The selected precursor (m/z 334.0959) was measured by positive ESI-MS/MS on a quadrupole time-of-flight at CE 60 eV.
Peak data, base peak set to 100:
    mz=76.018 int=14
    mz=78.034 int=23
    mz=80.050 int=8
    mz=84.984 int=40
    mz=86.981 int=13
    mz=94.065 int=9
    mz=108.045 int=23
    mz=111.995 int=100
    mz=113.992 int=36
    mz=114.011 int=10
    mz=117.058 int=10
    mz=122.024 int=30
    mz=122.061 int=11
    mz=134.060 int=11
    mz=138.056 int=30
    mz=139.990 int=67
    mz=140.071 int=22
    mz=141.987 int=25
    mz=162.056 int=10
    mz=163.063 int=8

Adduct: [M+H]+
Formula: C16H16ClN3O3
Name: 3-chloro-N-[(2R,3S)-2-(6-methoxypyridin-3-yl)oxolan-3-yl]pyridine-4-carboxamide
Smiles: COc1ccc(C2OCCC2NC(=O)c2ccncc2Cl)cn1
